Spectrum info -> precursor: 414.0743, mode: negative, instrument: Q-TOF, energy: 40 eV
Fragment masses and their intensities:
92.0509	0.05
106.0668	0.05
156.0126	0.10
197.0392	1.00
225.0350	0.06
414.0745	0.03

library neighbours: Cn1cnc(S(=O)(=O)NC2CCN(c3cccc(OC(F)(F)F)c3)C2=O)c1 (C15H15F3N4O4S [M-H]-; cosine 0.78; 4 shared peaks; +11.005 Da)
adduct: [M-H]-
formula: C17H16F3N3O4S
fragments: 197.0392 C8H9N2O2S-, 156.0126 C6H6NO2S-, 106.0668 C7H8N-, 92.0509 C6H6N-
smiles: C1(=O)C(NS(=O)(=O)c2ccc(C)nc2)CCN1c1cccc(OC(F)(F)F)c1
name: 6-methyl-N-{2-oxo-1-[3-(trifluoromethoxy)phenyl]pyrrolidin-3-yl}pyridine-3-sulfonamide
